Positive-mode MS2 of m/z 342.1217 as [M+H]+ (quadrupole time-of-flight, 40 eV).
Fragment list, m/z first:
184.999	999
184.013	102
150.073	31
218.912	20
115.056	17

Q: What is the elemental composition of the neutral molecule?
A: C15H20ClN3O4
Q: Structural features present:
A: amide, methoxy, primary amine, benzene ring, piperidine, aryl chloride
Q: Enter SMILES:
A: C1(N)CCCN(C(=O)c2cc(Cl)c(OCC(N)=O)c(OC)c2)C1
